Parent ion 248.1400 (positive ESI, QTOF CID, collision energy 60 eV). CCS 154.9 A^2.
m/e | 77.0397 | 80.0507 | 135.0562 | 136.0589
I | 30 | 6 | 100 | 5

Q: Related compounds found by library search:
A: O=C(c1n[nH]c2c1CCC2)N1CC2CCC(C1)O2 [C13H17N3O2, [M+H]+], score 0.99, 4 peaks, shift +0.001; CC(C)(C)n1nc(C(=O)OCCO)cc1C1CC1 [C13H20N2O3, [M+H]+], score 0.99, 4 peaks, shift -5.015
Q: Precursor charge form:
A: [M+H]+
Q: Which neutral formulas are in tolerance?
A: C10H18FN3O3 (-2.0 ppm), C13H17N3O2 (+2.6 ppm), C8H17F4N3O (+7.9 ppm); 6 CHNOPSFCl formulas within 10 ppm
Q: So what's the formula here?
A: C13H17N3O2
Q: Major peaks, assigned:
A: 135.0562 C7H7N2O+, 80.0507 C5H6N+, 77.0397 C6H5+
Q: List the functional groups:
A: amide, morpholine, pyrazole
Q: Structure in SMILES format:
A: O=C(c1n[nH]c2c1CCC2)N1CCOCC12CC2
Q: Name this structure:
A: 4-{1H,4H,5H,6H-cyclopenta[c]pyrazole-3-carbonyl}-7-oxa-4-azaspiro[2.5]octane
